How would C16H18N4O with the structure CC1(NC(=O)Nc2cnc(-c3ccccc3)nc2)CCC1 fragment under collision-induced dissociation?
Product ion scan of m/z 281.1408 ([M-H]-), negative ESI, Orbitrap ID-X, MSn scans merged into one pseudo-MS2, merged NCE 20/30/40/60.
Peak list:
BIG PEAKS (>30%) | 143.0615; 170.0722
MID-SIZE PEAKS (5-30%) | 40.0191
SMALL PEAKS (<5%) | 116.0507
